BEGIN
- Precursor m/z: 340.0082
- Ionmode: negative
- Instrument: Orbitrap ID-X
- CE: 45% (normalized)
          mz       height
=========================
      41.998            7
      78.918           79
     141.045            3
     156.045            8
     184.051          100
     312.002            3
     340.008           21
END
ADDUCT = [M-H]-
DIAGNOSTIC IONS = 78.918 = bromide, 41.998 = cyanate
FORMULA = C16H12BrN3O
SMILES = O=C(Nc1ccc(-c2ccn[nH]2)cc1)c1ccc(Br)cc1
